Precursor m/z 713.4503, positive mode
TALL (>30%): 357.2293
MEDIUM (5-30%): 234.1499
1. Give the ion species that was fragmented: [2M+H]+
2. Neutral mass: 356.2212
3. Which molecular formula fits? C20H28N4O2
4. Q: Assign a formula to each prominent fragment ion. 357.2293 C20H29N4O2+, 234.1499 C14H20NO2+
5. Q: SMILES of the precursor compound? c1ccccc1OCC1CN(Cc2nnc(C3CC3)n2C)CC(C)(C)O1
6. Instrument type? Bruker timsTOF Pro 2
7. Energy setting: 40 eV
8. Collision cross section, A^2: 259.1
